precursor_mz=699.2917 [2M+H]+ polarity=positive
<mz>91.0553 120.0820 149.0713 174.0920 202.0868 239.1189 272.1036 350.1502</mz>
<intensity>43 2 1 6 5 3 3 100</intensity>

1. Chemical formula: C20H19N3O3
2. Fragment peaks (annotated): 350.1502 C20H20N3O3+; 174.0920 C11H12NO+; 91.0553 C7H7+
3. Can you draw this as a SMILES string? COc1cccc(-c2noc(C3CC(=O)N(Cc4ccccc4)C3)n2)c1
4. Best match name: 1-benzyl-4-[3-(3-methoxyphenyl)-1,2,4-oxadiazol-5-yl]pyrrolidin-2-one
5. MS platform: Bruker timsTOF Pro 2
6. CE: 40 eV
7. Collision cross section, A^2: 251.1
